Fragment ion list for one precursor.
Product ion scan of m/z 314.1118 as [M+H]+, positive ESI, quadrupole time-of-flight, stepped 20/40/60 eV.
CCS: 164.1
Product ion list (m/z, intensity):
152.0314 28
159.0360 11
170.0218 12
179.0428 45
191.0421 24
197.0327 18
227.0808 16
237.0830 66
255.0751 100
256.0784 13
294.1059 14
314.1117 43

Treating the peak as [M+H]+ leaves a neutral of 314.1118 - 1.0073 = 313.1045 Da.
Mass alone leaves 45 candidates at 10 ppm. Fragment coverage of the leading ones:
C10H24N3O2PS2 -0.7 ppm, 92%
C9H20FN5O2S2 +0.9 ppm, 93%
C14H14F3N3O2 +2.3 ppm, 96%
C11H21ClFN3O2S +5.8 ppm, 91%
C11H15N5O6 +7.3 ppm, 87%
Formula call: C14H14F3N3O2 | +2.3 ppm | RDBE 8
Formulas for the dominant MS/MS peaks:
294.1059 C14H14F2N3O2+, loss of hydrogen fluoride (FH)
255.0751 C12H10F3N2O+, loss of C2H5NO
237.0830 C12H11F2N2O+, loss of C2H4FNO
227.0808 C13H11N2O2+, loss of CH4F3N
197.0327 C9H4F3N2+, loss of C5H11NO2
191.0421 C10H5F2N2+, loss of C4H10FNO2
170.0218 C8H3F3N+, loss of C6H12N2O2
Bond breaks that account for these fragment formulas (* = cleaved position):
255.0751 *C1CN(c2ccc(C(F)(F)F)c(C#N)c2)CCO1
170.0218 *c1ccc(C(F)(F)F)c(C#N)c1
Structure: CNC(=O)C1CN(c2ccc(C(F)(F)F)c(C#N)c2)CCO1 (C14H14F3N3O2).
Similar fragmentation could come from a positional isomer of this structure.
